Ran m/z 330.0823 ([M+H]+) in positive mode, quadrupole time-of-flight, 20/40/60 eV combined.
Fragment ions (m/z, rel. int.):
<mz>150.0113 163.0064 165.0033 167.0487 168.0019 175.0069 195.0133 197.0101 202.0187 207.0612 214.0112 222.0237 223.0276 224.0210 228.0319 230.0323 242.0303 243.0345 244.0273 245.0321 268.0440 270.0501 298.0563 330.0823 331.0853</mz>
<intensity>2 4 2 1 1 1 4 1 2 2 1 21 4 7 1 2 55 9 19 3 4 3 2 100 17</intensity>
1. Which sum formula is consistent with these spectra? C14H14ClF2N3O2
2. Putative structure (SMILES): c12ccc(Cl)cc1c(N1CC(O)(COC)C1)nc(C(F)F)n2
